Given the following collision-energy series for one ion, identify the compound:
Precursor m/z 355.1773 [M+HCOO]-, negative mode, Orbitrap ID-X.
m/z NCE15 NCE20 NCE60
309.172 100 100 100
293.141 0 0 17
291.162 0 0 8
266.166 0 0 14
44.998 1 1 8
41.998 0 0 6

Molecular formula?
C18H22N4O
Top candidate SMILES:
CC(C)(C)c1cc(Nc2ccc(C(N)=O)cc2)nc(C2CC2)n1
